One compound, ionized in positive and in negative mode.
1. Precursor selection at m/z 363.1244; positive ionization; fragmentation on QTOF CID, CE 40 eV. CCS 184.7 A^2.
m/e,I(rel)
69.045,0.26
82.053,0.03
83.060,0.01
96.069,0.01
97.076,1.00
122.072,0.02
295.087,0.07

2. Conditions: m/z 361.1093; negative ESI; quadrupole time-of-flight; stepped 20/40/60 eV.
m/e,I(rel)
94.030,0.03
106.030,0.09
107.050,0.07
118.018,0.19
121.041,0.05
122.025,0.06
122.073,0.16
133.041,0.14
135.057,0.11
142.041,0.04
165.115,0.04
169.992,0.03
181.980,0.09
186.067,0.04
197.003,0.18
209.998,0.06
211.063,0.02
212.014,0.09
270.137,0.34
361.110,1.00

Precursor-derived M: 362.1171 from 363.1244 as [M+H]+; 362.1166 from 361.1093 as [M-H]-.
Q: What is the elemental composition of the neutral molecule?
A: C15H18N6O3S
Q: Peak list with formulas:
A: from the [M+H]+ precursor, 295.087 C12H15N4O3S+; 97.076 C5H9N2+; 82.053 C4H6N2+; 69.045 C3H5N2+
Q: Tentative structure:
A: C1CN(S(=O)(=O)c2cnc3onc(C)c3c2)CC(c2ncc[nH]2)N1C
